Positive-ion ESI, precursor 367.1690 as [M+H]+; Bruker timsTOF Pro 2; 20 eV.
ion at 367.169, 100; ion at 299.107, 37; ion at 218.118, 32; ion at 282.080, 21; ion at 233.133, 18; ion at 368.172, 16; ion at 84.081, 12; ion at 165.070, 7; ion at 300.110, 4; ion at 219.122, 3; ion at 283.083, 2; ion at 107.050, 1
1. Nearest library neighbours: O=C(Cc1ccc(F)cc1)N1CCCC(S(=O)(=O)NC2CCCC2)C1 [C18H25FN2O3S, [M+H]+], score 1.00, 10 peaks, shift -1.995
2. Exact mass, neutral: 366.1613
3. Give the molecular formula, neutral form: C18H26N2O4S
4. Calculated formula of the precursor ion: C18H27N2O4S+
5. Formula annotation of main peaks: 299.107 C13H19N2O4S+; 282.080 C13H16NO4S+; 218.118 C13H16NO2+; 84.081 C5H10N+
6. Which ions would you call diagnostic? 84.081 = tetrahydropyridinium (piperidine type)
7. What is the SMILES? O=C(Cc1cccc(O)c1)N1CCCC(S(=O)(=O)NC2CCCC2)C1
